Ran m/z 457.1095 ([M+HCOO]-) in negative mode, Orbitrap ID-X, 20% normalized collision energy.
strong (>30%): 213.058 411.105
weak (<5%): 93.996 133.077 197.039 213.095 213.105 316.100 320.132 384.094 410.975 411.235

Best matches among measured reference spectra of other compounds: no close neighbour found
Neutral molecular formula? C19H17FN6O2S
Annotated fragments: 411.105 C19H16FN6O2S-; 197.039 C8H9N2O2S-; 93.996 CH4NO2S-
Canonical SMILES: CNS(=O)(=O)c1ccc(CNc2ccc3nnc(-c4ccccc4F)n3n2)cc1
